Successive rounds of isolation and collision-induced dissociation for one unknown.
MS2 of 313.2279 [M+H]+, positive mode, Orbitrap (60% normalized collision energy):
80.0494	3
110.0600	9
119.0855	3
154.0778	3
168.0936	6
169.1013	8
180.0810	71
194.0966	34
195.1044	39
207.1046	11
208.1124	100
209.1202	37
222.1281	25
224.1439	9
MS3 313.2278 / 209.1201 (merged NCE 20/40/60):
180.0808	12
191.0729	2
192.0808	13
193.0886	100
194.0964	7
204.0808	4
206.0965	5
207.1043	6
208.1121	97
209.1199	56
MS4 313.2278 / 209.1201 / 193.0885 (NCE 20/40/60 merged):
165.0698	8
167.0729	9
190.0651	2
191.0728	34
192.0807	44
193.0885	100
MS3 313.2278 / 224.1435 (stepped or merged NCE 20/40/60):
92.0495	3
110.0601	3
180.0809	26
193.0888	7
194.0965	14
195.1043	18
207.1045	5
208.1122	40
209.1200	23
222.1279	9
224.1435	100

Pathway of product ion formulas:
C20H29N2O+, minus C5H14NO gives C15H15N+, minus CH4 gives C14H11N+
C20H29N2O+, minus C4H11NO gives C16H18N+
Write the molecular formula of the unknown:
C20H28N2O
Give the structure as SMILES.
CCc1cccc(CC)c1C(OCCN(C)C)c1ccncc1
